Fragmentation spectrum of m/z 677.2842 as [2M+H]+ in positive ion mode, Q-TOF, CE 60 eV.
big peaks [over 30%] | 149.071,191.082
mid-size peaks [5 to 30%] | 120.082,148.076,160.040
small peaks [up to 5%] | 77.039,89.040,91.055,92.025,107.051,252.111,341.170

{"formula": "C18H18N4O3", "fragments": "160.040 C9H6NO2+; 149.071 C8H9N2O+; 148.076 C9H10NO+; 120.082 C8H10N+; 107.051 C7H7O+", "rdbe": "12", "groups": "amide, methoxy, benzene ring", "smiles": "CNC(=O)c1ccc(CNc2nc(-c3cccc(OC)c3)no2)cc1", "name": "4-({[3-(3-methoxyphenyl)-1,2,4-oxadiazol-5-yl]amino}methyl)-N-methylbenzamide"}
